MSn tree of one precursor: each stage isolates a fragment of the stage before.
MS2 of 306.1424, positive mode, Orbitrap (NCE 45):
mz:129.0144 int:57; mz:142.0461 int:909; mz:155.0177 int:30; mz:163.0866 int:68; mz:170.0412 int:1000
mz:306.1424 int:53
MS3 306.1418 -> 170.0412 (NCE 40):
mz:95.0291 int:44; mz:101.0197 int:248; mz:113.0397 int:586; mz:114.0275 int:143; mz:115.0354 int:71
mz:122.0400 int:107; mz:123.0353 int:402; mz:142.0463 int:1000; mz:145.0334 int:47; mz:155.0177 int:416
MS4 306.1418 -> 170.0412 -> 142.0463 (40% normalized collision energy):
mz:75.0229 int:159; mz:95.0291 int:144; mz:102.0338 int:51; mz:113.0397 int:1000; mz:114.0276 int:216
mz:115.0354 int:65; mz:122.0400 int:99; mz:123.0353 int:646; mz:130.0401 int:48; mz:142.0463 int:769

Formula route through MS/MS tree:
C16H18F2N3O+ -(C8H12N2)-> C8H6F2NO+ -(CO)-> C7H6F2N+
Precursor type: [M+H]+
MolecularFormula: C16H17F2N3O
Report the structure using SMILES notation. CN(C(=O)c1c2c(nn1C)CCCC2)c1cc(F)ccc1F
